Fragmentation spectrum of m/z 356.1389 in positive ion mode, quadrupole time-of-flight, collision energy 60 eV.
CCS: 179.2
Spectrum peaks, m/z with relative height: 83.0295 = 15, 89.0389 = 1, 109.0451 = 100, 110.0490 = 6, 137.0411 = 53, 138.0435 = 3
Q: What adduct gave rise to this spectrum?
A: [M+H]+
Q: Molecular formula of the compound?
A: C17H17F4N3O
Q: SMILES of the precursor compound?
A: Cc1ccc(C(=O)N2CCCC(c3ncc(C(F)(F)F)[nH]3)C2)cc1F
